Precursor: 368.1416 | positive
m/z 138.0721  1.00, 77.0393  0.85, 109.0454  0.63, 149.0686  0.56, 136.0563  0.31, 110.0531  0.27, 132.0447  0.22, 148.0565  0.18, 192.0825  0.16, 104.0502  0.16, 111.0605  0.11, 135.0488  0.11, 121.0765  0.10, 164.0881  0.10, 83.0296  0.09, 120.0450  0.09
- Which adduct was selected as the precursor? [M+H]+
- Formulas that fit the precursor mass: C20H18FN3O3 (+3.0 ppm), C16H17N9S (+4.3 ppm), C14H27Cl2N5S (-5.7 ppm), C11H21F4N3O6 (-6.3 ppm), C15H16F3N7O (-6.9 ppm); 90 CHNOPSFCl formulas within 10 ppm
- Best-fit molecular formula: C20H18FN3O3
- Characteristic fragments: 109.0454 = fluorobenzyl
- Canonical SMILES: Cc1cc(N2CC(c3nc(COc4ccccc4)no3)CC2=O)ccc1F
- Identify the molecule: 1-(4-fluoro-3-methylphenyl)-4-[3-(phenoxymethyl)-1,2,4-oxadiazol-5-yl]pyrrolidin-2-one
- Which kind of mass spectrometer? Bruker timsTOF Pro 2
- Which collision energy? 60 eV
- Collision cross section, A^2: 181.7
